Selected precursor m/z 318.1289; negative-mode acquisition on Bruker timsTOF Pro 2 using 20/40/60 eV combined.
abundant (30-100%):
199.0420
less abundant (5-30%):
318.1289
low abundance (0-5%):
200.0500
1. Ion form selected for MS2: [M-H]-
2. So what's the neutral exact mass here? 319.1354
3. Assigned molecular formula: C16H21N3O2S
4. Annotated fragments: 199.0420 C7H9N3O2S-
5. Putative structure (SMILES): O=c1[nH]nc(SCCCc2ccccc2)n1CC1CCCO1
